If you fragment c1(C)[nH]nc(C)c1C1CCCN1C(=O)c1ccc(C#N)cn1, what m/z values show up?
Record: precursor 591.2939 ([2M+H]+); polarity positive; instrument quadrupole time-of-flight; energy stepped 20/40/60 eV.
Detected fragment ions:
Mz = [296.151,200.082,182.071,164.109,131.025,108.083]
intensity = [100,49,3,2,19,3]
ion = ["C16H18N5O+","C11H10N3O+","C11H8N3+","","C7H3N2O+","C7H10N+"]
Collision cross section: 242.4
